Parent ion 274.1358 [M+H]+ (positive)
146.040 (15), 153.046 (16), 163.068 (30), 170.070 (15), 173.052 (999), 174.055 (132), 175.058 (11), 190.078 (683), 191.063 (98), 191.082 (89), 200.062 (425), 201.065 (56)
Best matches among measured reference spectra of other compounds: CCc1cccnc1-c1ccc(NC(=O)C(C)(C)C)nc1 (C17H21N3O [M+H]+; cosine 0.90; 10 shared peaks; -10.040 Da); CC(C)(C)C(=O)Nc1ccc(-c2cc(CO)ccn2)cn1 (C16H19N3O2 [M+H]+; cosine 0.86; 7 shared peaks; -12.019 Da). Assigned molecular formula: C15H16FN3O. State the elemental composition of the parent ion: C15H17FN3O+. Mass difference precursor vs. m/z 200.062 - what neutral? C4H10O. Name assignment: N-{3-fluoro-[2,3'-bipyridin]-6'-yl}-2,2-dimethylpropanamide. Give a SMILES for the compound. CC(C)(C)C(=O)Nc1ccc(-c2ncccc2F)cn1. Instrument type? Bruker timsTOF Pro 2. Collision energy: 40 eV. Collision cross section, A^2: 164.5.
